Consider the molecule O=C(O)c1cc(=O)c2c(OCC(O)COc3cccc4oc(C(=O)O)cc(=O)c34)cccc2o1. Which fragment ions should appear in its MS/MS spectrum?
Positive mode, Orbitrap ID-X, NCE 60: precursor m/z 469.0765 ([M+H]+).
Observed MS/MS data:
**+++ (30-100%)** 207.0286 [C10H7O5+]
**++ (5-30%)** 57.0333 [C3H5O+] 68.9968 [C3HO2+] 103.0540 [C8H7+] 121.0646 131.0489 [C9H7O+] 137.0231 147.0438 [C9H7O2+] 149.0595 [C9H9O2+] 163.0387 [C9H7O3+] 171.0439 [C11H7O2+] 179.0337 [C9H7O4+] 206.0207 [C10H6O5+] 217.0493 [C12H9O4+] 245.0441 [C13H9O5+]
**+ (0-5%)** 115.0540
